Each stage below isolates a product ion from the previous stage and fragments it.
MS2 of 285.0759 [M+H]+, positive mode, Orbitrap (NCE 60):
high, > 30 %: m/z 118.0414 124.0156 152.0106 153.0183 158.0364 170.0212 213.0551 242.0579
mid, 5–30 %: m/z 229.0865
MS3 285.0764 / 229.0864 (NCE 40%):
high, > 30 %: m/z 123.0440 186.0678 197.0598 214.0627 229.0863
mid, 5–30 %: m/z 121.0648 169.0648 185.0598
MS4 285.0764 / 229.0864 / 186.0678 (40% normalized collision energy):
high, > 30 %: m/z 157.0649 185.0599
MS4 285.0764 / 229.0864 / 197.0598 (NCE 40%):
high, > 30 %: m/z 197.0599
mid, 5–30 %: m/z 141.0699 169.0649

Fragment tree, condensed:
C16H13O5+, minus C2O2 gives C14H13O3+, minus C2H3O gives C12H10O2+
C16H13O5+, minus C2O2 gives C14H13O3+, minus CH4O gives C13H9O2+
Neutral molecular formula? C16H12O5. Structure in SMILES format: COc1ccc(-c2coc3cc(O)cc(O)c3c2=O)cc1. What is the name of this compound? biochanin A. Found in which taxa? Trifolium pratense, Trifolium repens, Cicer arietinum, Virola surinamensis and 71 more.
